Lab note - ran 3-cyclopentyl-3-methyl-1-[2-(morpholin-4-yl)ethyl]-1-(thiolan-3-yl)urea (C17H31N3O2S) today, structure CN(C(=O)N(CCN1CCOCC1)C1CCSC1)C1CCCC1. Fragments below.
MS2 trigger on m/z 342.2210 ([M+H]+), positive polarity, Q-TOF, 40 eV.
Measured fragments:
Big peaks (over 30%): m/z 255.153 187.090 114.092 87.027
Mid-size peaks (5 to 30%): m/z 243.116 169.134 126.092 101.072 85.011 69.071
Small peaks (up to 5%): m/z 130.069
CCS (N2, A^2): 184.1
